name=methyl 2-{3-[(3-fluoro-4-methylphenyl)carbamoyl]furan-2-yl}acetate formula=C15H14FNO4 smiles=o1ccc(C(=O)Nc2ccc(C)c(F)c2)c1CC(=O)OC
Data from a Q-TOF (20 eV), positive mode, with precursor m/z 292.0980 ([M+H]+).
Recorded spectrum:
109.029	3	C6H5O2+
139.040	100
164.051	11
167.034	18	C8H7O4+
232.077	41	C13H11FNO2+
260.072	13	C14H11FNO3+
